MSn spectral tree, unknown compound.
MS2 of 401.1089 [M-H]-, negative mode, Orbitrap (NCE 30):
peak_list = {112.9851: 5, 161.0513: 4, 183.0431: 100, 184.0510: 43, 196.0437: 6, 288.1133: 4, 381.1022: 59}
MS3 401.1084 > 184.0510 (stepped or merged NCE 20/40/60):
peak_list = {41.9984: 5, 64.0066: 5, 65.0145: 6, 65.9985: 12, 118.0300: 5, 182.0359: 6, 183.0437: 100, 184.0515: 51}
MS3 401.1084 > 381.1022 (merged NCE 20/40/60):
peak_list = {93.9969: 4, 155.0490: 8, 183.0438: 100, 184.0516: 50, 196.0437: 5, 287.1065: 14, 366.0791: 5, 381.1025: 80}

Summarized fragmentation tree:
C19H18FN4O3S- -(C9H12FNO2S)-> C10H6N3O-
C19H18FN4O3S- -(FH)-> C19H17N4O3S-
formula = C19H19FN4O3S
smiles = CNS(=O)(=O)c1cccc(C(C)NC(=O)c2cn[nH]c2-c2ccccc2F)c1
